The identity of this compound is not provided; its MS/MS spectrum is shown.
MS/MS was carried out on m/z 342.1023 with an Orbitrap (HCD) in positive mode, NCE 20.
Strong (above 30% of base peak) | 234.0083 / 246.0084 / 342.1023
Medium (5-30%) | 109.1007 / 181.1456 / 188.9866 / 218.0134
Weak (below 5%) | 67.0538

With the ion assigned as [M+H]+, the free molecule has mass 342.1023 - 1.0073 = 341.0950.
41 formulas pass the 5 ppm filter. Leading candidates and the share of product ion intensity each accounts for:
C17H21Cl2NO2 +0.3 ppm, 100%
C11H18F2N3O5P -0.6 ppm, 100%
C11H19NO11 -2.3 ppm, 100%
No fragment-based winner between C17H21Cl2NO2 and C11H19NO11; C17H21Cl2NO2 is assigned (+0.3 ppm, RDBE 7).
MS2 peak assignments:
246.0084 C10H10Cl2NO2+, loss of C7H12
234.0083 C9H10Cl2NO2+, loss of C8H12
218.0134 C9H10Cl2NO+, loss of C8H12O
188.9866 C8H7Cl2O+, loss of C9H15NO
181.1456 C11H19NO+, loss of C6H3Cl2O
109.1007 C8H13+, loss of C9H9Cl2NO2
67.0538 C5H7+, loss of C12H15Cl2NO2
Possible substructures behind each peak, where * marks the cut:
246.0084 *CNC(=O)C(C)Oc1ccc(Cl)cc1Cl
234.0083 *NC(=O)C(C)Oc1ccc(Cl)cc1Cl
188.9866 *C(C)Oc1ccc(Cl)cc1Cl
181.1456 *C(C)C(=O)NCCC1=CCCCC1
Answer: C17H21Cl2NO2, CC(Oc1ccc(Cl)cc1Cl)C(=O)NCCC1=CCCCC1
